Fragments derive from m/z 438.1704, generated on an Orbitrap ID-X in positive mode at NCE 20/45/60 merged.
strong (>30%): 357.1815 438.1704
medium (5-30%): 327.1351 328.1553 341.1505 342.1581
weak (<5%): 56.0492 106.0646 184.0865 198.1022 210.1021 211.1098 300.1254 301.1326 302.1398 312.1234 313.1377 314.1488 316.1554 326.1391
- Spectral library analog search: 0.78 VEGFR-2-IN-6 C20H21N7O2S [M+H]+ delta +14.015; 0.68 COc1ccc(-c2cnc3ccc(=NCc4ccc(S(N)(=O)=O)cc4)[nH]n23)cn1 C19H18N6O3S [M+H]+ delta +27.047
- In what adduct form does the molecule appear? [M+H]+
- Candidate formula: C21H23N7O2S
- Parent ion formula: C21H24N7O2S+
- So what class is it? Organonitrogen compounds / Amines
- Name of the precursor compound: Pazopanib
- Any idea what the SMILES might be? c1cc(N(C)c2ccc3c(C)n(C)nc3c2)nc(Nc2ccc(C)c(S(N)(=O)=O)c2)n1
